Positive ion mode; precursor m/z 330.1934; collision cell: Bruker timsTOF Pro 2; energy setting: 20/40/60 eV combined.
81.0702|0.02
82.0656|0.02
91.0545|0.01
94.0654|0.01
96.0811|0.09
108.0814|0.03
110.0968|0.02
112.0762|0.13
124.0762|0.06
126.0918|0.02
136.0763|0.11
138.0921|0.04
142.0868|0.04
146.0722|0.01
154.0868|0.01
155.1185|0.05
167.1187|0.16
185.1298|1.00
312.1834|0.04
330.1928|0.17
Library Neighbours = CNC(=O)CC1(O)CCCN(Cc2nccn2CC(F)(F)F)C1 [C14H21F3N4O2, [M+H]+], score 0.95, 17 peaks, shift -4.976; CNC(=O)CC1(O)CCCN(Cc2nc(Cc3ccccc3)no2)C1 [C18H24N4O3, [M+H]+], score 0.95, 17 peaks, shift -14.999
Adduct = [M+H]+
Candidate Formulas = C16H28ClN3O2 (-2.7 ppm), C17H23N5O2 (+2.9 ppm), C14H29F2NO3S (+7.6 ppm), C12H21F2N9 (-8.1 ppm), C22H23N3 (-9.3 ppm); 25 CHNOPSFCl formulas within 10 ppm
Formula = C17H23N5O2
Fragments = 185.1298 C9H17N2O2+; 167.1187 C9H15N2O+; 136.0763 C8H10NO+; 112.0762 C6H10NO+; 96.0811 C6H10N+
Smiles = CNC(=O)CC1(O)CCCN(Cc2nncn2-c2ccccc2)C1
